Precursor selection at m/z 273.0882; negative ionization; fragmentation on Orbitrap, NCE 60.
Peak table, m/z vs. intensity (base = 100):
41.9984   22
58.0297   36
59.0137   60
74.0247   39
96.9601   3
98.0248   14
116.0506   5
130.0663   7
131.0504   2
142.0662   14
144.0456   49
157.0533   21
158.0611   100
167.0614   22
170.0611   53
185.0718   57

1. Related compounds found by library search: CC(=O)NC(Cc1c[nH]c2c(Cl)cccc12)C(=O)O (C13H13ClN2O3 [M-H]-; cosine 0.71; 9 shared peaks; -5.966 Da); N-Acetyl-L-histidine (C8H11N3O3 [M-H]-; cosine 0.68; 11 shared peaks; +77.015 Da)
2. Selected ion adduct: [M-H]-
3. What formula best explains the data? C14H14N2O4
4. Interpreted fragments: 185.0718 C11H9N2O-; 158.0611 C10H8NO-; 59.0137 C2H3O2-
5. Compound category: Amino acids, peptides, and analogues
6. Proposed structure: CC(=O)NC(Cc1c[nH]c2ccccc(=O)c12)C(=O)O
